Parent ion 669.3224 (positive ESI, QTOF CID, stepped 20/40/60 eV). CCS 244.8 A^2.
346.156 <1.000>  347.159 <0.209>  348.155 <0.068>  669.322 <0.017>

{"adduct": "[2M+Na]+", "formula": "C16H25N3O2S", "fragments": "346.156 C16H25N3NaO2S+"}
